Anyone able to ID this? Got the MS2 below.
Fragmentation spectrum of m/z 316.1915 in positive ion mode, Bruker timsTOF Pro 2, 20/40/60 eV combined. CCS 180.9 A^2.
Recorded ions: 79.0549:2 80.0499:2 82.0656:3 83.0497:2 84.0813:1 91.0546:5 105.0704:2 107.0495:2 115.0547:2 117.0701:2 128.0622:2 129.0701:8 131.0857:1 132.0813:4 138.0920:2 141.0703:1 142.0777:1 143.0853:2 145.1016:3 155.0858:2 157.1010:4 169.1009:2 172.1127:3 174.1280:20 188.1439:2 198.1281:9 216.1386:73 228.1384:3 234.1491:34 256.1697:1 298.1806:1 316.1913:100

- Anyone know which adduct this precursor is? [M+H]+
- Formula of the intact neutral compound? C19H25NO3
- Can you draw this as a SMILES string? O=C(O)CC(c1ccccc1)C1CCN(C(=O)C2CCC2)CC1
